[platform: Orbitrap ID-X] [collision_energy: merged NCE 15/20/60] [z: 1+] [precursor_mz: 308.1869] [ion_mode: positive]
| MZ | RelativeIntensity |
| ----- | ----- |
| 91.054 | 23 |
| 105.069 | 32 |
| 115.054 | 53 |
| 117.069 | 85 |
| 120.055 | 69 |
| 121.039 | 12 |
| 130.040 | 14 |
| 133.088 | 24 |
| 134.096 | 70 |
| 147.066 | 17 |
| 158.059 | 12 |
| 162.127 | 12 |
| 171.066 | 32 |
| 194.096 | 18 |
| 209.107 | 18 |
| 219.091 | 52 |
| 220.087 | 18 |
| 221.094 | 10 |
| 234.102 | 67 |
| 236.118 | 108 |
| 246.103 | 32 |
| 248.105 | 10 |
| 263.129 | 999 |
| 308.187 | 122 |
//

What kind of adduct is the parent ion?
[M+H]+
What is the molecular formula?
C18H21N5
What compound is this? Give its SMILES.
Cc1ccc(C(CNc2ncnc3ncccc23)N(C)C)cc1
